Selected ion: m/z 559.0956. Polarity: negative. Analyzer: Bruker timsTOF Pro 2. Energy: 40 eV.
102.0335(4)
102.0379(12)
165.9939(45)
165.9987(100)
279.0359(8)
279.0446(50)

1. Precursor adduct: [2M-H]-
2. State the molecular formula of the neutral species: C12H12N2O4S
3. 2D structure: N#Cc1cccc(S(=O)(=O)N2CCCC2C(=O)O)c1
